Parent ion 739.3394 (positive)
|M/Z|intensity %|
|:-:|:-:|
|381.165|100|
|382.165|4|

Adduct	[2M+Na]+
Formula	C17H22N6O3
Fragments	381.165 C17H22N6NaO3+
Instrument	Bruker timsTOF Pro 2
Collision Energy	20 eV
Ccs	254.6
